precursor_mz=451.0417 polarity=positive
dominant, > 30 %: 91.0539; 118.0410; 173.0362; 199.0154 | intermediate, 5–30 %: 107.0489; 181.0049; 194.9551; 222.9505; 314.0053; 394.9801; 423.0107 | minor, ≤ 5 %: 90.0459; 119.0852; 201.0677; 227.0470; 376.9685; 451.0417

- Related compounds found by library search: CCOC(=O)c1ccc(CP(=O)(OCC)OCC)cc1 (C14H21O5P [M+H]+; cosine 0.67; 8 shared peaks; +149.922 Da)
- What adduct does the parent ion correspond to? [M+H]+
- Molecular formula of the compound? C19H20BrN2O4P
- Which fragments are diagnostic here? 91.0539 = benzyl/tropylium
- Name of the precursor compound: Ibrolipim
- Propose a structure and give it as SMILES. CCOP(=O)(Cc1ccc(C(=O)Nc2ccc(Br)cc2C#N)cc1)OCC
- Instrument: Orbitrap ID-X
- Collision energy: NCE 20/30/60 merged
